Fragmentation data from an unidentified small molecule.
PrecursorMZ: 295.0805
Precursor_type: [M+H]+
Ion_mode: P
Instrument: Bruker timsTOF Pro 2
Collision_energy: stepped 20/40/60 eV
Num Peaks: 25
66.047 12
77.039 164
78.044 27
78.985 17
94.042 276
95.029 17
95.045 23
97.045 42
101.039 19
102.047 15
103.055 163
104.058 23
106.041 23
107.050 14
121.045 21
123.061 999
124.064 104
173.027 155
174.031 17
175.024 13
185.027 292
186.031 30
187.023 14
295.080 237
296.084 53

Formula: C15H15FO3S
Smiles: c1cc(S(C)(=O)=O)ccc1OCc1cc(F)ccc1C
